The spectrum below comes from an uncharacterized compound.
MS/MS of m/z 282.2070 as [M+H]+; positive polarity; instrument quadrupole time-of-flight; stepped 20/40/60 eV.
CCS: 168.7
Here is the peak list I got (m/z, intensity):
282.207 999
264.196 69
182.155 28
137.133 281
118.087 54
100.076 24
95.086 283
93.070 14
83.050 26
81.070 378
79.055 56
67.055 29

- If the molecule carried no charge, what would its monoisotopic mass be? 281.1991
- Precursor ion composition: C16H28NO3+
- Annotate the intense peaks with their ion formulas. 264.196 C16H26NO2+; 137.133 C10H17+; 118.087 C5H12NO2+; 95.086 C7H11+; 81.070 C6H9+; 79.055 C6H7+
- What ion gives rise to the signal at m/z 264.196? C16H26NO2+
- What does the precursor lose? H2O (water) to 264.196
- What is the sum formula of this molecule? C16H27NO3
- What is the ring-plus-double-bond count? 4
- Which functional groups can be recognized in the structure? amide; alcohol
- Give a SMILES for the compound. O=C(NC1(CO)CCOC1)C1CCCC2CCCCC21
